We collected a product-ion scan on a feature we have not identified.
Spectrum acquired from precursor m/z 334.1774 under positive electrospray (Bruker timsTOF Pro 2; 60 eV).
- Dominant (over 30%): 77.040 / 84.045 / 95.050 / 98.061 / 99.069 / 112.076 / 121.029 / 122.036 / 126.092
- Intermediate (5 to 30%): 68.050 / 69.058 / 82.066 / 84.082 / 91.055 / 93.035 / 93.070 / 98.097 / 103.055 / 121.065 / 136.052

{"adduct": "[M+H]+", "formula": "C17H23N3O4", "name": "(2R,3S)-4-[2-(2-methoxyphenoxy)ethyl]-2-methyl-3-(3-methyl-1,2,4-oxadiazol-5-yl)morpholine", "smiles": "COc1ccccc1OCCN1CCOC(C)C1c1nc(C)no1"}
